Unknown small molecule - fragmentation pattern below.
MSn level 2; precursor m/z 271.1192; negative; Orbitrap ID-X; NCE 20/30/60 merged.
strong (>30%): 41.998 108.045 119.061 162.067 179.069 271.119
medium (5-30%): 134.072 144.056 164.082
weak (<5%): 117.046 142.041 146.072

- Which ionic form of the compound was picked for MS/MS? [M-H]-
- Proposed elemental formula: C14H16N4O2
- Elucidated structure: O=C(NOCc1cccnc1)C1CCCc2cn[nH]c21
